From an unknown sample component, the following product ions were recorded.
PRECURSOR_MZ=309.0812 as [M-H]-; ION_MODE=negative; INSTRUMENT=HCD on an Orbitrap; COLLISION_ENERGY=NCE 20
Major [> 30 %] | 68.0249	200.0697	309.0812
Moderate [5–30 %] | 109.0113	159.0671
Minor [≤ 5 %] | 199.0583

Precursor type [M-H]-; M(neutral) = 309.0812 + 1.0073 = 310.0885 Da.
29 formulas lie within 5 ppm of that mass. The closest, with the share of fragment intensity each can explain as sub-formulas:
C8H18N6O3S2 +1.0 ppm, 87%
C16H14N4OS -1.1 ppm, 100%
C8H16ClFN8S -2.1 ppm, 87%
C13H12F2N4O3 +2.4 ppm, 88%
C13H15FN4O2S -4.8 ppm, 100%
Result: C16H14N4OS (-1.1 ppm, RDBE 12). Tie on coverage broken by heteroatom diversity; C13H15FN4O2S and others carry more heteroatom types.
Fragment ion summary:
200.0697 C10H8N4O-, loss of C6H5S
199.0583 C13H11S-, loss of C3H2N4O
109.0113 C6H5S-, loss of C10H8N4O
68.0249 C2H2N3-, loss of C14H11NOS
Pretty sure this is O=C(Nn1cnnc1)C(Sc1ccccc1)c1ccccc1 - formula checks out as C16H14N4OS.
